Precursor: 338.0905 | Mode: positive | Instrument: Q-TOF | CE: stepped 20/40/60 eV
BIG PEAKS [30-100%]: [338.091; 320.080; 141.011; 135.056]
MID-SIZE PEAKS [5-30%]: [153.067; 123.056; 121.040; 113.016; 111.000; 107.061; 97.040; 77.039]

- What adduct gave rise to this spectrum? [M+H]+
- Which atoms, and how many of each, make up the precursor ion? C15H17ClN3O4+
- Which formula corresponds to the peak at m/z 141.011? C7H6ClO+
- Losses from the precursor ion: H2O (water) to 320.080
- Predicted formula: C15H16ClN3O4
- What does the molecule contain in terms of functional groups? amide; benzene ring; pyrazole; aryl chloride
- Name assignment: 2-(2-chlorophenoxy)-N-[(3S,4S)-4-(1H-pyrazol-4-yloxy)oxolan-3-yl]acetamide
- Proposed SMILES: O=C(COc1ccccc1Cl)NC1COCC1Oc1cn[nH]c1
